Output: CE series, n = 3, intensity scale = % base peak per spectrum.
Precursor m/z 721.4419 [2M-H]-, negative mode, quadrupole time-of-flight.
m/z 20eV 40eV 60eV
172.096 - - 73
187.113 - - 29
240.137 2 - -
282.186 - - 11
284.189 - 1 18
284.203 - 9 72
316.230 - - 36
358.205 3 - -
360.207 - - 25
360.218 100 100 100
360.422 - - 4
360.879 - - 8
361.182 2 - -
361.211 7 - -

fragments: 360.218 C21H30NO4-; 316.230 C20H30NO2-; 284.203 C19H26NO-; 282.186 C19H24NO-; 187.113 C13H15O-; 172.096 C8H14NO3-
formula: C21H31NO4
smiles: COCC1(C(=O)O)CCCN(C(=O)CCc2ccc(C(C)(C)C)cc2)C1
